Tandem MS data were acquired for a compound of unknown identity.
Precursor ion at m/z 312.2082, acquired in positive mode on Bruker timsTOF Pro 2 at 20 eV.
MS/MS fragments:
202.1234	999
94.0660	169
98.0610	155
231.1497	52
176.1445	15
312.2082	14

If [M+H]+ is correct, the neutral compound is 312.2082 - 1.0073 = 311.2009 Da.
14 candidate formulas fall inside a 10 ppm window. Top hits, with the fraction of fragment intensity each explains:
C16H26FN3O2 +0.1 ppm, 96%
C19H25N3O +3.7 ppm, 100%
C9H23F2N9O +5.0 ppm, 100%
Tied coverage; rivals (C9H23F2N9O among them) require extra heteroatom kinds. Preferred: C19H25N3O, +3.7 ppm, RDBE 9.
Taking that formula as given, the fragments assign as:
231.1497 C14H19N2O+, loss of C5H7N
202.1234 C13H16NO+, loss of C6H10N2
98.0610 C5H8NO+, loss of C14H18N2
94.0660 C6H8N+, loss of C13H18N2O
Which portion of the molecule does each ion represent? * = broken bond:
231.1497 *CNC(=O)N1CCCC1CCc1ccccc1
202.1234 *C(=O)N1CCCC1CCc1ccccc1
98.0610 *C(=O)N1CCCC1*
94.0660 *Cc1cccn1C
Our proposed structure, Cn1cccc1CNC(=O)N1CCCC1CCc1ccccc1, matches the formula C19H25N3O.
